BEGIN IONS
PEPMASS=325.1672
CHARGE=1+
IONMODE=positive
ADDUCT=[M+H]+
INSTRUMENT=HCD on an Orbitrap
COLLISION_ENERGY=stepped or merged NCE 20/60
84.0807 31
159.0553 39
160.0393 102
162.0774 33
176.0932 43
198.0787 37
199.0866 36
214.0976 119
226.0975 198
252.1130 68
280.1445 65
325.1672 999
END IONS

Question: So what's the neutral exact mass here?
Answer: 324.1586
Question: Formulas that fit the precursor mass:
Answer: C16H25N2O3P (-1.1 ppm), C17H25ClN2O2 (-1.6 ppm), C9H22FN8O2P (+3.7 ppm), C18H20N4O2 (+4.0 ppm), C10H21F5N4O2 (+4.5 ppm); 16 CHNOPSFCl formulas within 5 ppm
Question: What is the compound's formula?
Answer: C18H20N4O2
Question: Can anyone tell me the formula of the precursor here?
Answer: C18H21N4O2+
Question: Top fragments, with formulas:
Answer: 280.1445 C17H18N3O+; 252.1130 C15H14N3O+; 226.0975 C13H12N3O+; 214.0976 C12H12N3O+; 199.0866 C12H11N2O+; 198.0787 C12H10N2O+; 84.0807 C5H10N+
Question: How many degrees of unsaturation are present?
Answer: 11
Question: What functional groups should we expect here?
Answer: amide, benzene ring, piperidine, furan, pyrimidine
Question: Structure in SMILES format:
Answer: C(N)(=O)C1CCN(c2nc(CC)nc3c2oc2ccccc23)CC1
